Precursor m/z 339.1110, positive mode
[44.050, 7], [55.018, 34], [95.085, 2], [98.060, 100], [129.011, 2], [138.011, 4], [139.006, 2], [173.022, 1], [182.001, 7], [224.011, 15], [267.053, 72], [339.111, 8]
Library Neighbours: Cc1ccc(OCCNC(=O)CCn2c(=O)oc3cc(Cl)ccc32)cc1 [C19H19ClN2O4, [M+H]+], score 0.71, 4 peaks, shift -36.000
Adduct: [M+H]+
Neutral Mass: 338.1033
Formula: C16H19ClN2O4
Fragments: 267.053 C12H12ClN2O3+, 98.060 C5H8NO+, 55.018 C3H3O+
Smiles: c1c(Cl)ccc2c1oc(=O)n2CCC(=O)N1CCOCC1(C)C
Name: 6-chloro-3-[3-(3,3-dimethylmorpholin-4-yl)-3-oxopropyl]-2,3-dihydro-1,3-benzoxazol-2-one
Instrument: Orbitrap ID-X
Collision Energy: merged NCE 15/20/60
